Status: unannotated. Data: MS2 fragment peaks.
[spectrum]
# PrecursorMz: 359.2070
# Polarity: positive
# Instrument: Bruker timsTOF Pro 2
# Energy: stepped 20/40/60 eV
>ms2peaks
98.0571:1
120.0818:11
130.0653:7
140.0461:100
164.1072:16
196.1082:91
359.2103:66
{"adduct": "[M+H]+", "formula": "C19H26N4O3", "smiles": "CN1CCOC(CNCc2cccc3c2OCCO3)C1c1cncn1C"}
